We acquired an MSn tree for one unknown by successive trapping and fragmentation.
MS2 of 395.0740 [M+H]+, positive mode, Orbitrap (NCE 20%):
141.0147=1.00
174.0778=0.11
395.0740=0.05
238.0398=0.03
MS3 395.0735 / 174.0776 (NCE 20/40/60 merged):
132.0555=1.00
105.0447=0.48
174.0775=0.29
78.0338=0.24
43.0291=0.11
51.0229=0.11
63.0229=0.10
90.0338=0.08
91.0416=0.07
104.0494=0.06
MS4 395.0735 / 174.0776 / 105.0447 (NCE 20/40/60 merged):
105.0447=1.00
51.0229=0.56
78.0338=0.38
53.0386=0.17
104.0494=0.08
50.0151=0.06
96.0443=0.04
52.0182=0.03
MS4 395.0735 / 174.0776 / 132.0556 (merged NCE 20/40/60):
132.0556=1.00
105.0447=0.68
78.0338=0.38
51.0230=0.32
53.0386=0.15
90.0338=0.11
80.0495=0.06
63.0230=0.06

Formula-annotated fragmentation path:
C15H13F2N6O3S+, minus C7H5F2NO3S gives C8H8N5+, minus CH2N2 gives C7H6N3+
{"formula": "C15H12F2N6O3S", "class": "Benzenoids > Benzene and substituted derivatives > Benzenesulfonamides", "smiles": "Nc1nc(Nc2ccc(S(N)(=O)=O)cc2)nn1C(=O)c1c(F)cccc1F"}
